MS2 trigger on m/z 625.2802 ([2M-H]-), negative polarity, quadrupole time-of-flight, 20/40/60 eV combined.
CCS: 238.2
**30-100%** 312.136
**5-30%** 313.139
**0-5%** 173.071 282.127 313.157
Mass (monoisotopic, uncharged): 313.1426
Write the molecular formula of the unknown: C17H19N3O3
Structure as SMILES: O=C(NCc1cc(=O)[nH]c2ccccc12)C12CNCC1COC2
